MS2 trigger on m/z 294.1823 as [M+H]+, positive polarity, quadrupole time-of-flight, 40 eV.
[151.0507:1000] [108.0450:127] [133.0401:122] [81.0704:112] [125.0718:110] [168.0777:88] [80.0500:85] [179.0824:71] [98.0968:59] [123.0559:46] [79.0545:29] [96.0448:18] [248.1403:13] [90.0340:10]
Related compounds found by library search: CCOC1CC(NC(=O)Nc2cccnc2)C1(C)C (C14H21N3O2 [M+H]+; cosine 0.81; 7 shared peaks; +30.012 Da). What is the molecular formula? C15H23N3O3. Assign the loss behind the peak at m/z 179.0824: C6H13NO. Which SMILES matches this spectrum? CCOc1cc(CNC(=O)NC2CCC(O)CC2)ccn1.
